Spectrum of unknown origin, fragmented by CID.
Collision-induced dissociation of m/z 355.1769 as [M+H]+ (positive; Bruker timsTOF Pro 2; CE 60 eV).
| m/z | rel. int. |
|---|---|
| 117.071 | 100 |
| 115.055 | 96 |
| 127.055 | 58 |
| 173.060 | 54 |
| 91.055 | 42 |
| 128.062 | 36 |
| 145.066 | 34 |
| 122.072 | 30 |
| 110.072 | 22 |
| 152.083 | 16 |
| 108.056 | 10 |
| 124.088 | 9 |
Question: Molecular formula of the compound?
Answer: C19H22N4O3
Question: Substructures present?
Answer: amide, benzene ring, furan
Question: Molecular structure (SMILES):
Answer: CCc1c(C(=O)N(C)CC2OCCC2c2ncn[nH]2)oc2ccccc12
